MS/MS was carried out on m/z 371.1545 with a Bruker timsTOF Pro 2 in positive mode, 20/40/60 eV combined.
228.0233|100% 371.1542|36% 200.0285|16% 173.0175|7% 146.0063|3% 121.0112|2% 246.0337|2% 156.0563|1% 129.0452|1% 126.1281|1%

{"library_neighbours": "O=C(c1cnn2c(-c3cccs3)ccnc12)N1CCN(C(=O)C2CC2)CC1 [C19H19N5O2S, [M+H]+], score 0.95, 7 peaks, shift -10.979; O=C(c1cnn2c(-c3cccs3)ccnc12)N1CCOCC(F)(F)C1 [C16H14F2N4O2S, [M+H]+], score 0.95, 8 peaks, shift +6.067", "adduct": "[M+H]+", "neutral_mass": "370.1463", "formula": "C19H22N4O2S", "precursor_ion": "C19H23N4O2S+", "fragments": "228.0233 C11H6N3OS+; 200.0285 C10H6N3S+", "groups": "amide; alcohol; pyrrolidine; thiophene; pyrazole; pyrimidine", "name": "{3-propyl-1-[7-(thiophen-2-yl)pyrazolo[1,5-a]pyrimidine-3-carbonyl]pyrrolidin-3-yl}methanol", "smiles": "n12ncc(C(=O)N3CCC(CO)(CCC)C3)c1nccc2-c1cccs1"}
